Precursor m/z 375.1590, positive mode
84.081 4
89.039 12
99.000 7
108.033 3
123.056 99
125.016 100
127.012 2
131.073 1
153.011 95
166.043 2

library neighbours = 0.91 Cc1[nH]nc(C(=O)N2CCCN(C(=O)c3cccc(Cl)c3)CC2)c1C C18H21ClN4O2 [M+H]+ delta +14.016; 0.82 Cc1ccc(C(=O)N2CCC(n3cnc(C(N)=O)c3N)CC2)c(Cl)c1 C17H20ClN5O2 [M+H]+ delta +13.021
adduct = [M+H]+
formula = C19H23ClN4O2
precursor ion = C19H24ClN4O2+
fragments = 153.011 C8H6ClO+; 125.016 C7H6Cl+; 123.056 C6H7N2O+; 89.039 C7H5+; 84.081 C5H10N+
diagnostic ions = 125.016 = chlorobenzyl
rdbe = 10
groups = amide, benzene ring, pyrrolidine, pyrazole, aryl chloride
smiles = CCc1cc(C(=O)N2CC(NC(=O)c3c(C)cccc3Cl)CC2C)[nH]n1
instrument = Bruker timsTOF Pro 2
collision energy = 60 eV
ccs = 191.5
